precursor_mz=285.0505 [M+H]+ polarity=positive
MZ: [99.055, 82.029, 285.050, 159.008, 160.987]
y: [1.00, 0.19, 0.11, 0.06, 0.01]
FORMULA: C12H10F2N2O2S
FRAGMENTS: 159.008 C7H5F2S+, 99.055 C4H7N2O+, 82.029 C4H4NO+
GROUPS: amide; thioether; benzene ring; aryl fluoride
SMILES: Cc1cc(NC(=O)CSc2ccc(F)c(F)c2)on1
INSTRUMENT: Bruker timsTOF Pro 2
COLLISION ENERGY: stepped 20/40/60 eV
CCS: 161.8
